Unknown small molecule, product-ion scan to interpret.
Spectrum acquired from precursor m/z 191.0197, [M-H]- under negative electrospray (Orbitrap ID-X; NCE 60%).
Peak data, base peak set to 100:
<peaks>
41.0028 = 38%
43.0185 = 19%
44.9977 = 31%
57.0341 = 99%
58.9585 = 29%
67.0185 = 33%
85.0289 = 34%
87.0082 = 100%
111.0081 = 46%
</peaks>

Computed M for [M-H]-: 191.0197 + 1.0073 = 192.0270
For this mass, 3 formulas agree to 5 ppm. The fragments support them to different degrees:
C6H8O7 -0.1 ppm, 83%
C7H7ClF2N2 +2.1 ppm, 0%
C7H12O2S2 -4.7 ppm, 59%
Discriminating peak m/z 87.0082: C6H8O7 explains as C3H3O3-; C7H12O2S2 has no candidate.
Going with C6H8O7 here - most fragments fit it, -0.1 ppm off, RDBE 3.
Interpreting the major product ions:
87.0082 C3H3O3-, loss of C3H4O4
85.0289 C4H5O2-, loss of C2H2O5
67.0185 C4H3O-, loss of C2H4O6
57.0341 C3H5O-, loss of C3H2O6
44.9977 CHO2-, loss of C5H6O5
43.0185 C2H3O-, loss of C4H4O6
41.0028 C2HO-, loss of C4H6O6
Which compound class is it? Carboxylic acids and derivatives / Tricarboxylic acids and derivatives
Final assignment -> citric acid, C6H8O7, O=C(O)CC(O)(CC(=O)O)C(=O)O
Heads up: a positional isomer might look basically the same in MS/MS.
